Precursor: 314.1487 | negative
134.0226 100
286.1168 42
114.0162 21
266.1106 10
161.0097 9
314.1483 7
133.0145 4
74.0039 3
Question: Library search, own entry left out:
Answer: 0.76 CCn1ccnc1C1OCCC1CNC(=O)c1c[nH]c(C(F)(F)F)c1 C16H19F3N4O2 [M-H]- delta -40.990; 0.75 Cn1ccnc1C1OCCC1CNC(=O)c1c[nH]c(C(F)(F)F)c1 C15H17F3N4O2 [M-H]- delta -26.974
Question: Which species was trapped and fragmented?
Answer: [M-H]-
Question: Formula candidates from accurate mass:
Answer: C15H20F3N3O (+0.4 ppm), C18H19F2N3 (+4.0 ppm), C9H25N5O5S (-5.3 ppm); 32 CHNOPSFCl formulas within 10 ppm
Question: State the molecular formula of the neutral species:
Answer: C15H20F3N3O
Question: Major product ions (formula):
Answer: 286.1168 C13H15F3N3O-, 266.1106 C13H14F2N3O-, 161.0097 C6H2F3NO-, 134.0226 C5H3F3N-, 133.0145 C5H2F3N-, 114.0162 C5H2F2N-, 74.0039 C5N-
Question: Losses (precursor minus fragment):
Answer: C2H4 (ethylene) to 286.1168
Question: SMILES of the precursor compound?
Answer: O=C(NCC1CCN(C2CC2)CC1)c1c[nH]c(C(F)(F)F)c1
Question: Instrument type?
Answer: Bruker timsTOF Pro 2
Question: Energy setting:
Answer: 40 eV
Question: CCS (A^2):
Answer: 181.8
